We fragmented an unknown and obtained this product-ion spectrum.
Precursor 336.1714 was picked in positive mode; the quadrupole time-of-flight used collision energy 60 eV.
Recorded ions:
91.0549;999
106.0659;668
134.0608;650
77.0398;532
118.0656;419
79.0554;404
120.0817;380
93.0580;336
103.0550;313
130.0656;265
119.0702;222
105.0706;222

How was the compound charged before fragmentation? [M+H]+
Empirical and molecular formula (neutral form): C20H21N3O2
Resolved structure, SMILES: c1cccc2c1ncn2Cc1cccc(NC(=O)COCC2CC2)c1
